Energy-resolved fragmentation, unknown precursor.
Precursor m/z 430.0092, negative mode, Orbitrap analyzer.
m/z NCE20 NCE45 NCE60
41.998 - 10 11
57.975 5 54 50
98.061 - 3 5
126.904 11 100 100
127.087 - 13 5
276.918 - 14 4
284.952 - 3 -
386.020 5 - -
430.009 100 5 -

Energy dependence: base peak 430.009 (C15H17IN3O2S-) at low CE -> 126.904 (I-) at high CE.
Question: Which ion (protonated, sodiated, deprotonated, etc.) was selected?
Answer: [M-H]-
Question: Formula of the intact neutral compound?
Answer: C15H18IN3O2S
Question: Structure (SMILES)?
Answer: CCC1C(=O)NCCN1C(=S)NC(=O)c1ccc(C)c(I)c1
